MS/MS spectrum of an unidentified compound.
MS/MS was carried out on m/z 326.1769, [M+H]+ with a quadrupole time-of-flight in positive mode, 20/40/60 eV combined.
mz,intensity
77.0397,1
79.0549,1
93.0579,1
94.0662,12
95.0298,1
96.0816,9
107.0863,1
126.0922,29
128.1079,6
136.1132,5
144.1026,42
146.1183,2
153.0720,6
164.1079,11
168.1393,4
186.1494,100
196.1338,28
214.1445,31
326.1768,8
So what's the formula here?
C17H24FNO4
Please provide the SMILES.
COCC1(O)CCN(C(=O)C(C)(C)Oc2ccc(F)cc2)CC1
Can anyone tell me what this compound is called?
2-(4-fluorophenoxy)-1-[4-hydroxy-4-(methoxymethyl)piperidin-1-yl]-2-methylpropan-1-one
